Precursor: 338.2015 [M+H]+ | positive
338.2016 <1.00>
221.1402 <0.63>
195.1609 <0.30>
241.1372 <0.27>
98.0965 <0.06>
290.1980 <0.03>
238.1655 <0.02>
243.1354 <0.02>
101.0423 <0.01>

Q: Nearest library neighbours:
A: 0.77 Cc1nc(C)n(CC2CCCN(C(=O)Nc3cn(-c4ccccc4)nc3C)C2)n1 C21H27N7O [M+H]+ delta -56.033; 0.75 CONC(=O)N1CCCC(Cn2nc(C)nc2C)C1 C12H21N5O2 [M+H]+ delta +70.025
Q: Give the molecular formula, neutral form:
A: C16H27N5OS
Q: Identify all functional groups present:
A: urea, thioether, piperidine
Q: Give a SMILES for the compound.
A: CSC1(CNC(=O)N2CCCC(Cn3nc(C)nc3C)C2)CC1
Q: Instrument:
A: Bruker timsTOF Pro 2
Q: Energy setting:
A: 20 eV
Q: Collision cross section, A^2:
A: 180.4
